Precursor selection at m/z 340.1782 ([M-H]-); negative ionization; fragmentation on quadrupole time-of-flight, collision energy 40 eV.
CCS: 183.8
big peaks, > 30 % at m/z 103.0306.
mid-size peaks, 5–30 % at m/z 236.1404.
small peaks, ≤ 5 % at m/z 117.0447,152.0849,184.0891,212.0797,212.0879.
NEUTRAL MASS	341.1852
FRAGMENTS	236.1404 C12H18N3O2-, 184.0891 C11H10N3-, 103.0306 C6H3N2-
FORMULA	C18H23N5O2
RDBE	10
SMILES	CN1CCN(C(=O)C2(NC(=O)c3ccc(C#N)cn3)CCCC2)CC1
